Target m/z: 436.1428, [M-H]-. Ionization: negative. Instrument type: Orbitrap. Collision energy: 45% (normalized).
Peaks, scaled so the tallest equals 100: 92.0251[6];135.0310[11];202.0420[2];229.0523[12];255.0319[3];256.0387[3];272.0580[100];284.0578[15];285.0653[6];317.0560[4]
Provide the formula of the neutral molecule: C22H20FN5O4
Suggested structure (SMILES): COc1ccc(CCNc2ncc3c(=O)n(-c4cccc(F)c4)c(=O)[nH]c3n2)cc1OC
